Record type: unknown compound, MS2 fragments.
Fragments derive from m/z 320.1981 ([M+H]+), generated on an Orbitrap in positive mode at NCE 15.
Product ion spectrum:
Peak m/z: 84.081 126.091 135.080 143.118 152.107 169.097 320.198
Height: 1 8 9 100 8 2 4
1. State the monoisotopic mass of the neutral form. 319.1896
2. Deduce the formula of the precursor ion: C17H26N3O3+
3. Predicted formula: C17H25N3O3
4. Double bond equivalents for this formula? 7
5. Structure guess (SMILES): CC(=O)N1CCC(NC(=O)NC(C)Cc2ccc(O)cc2)CC1
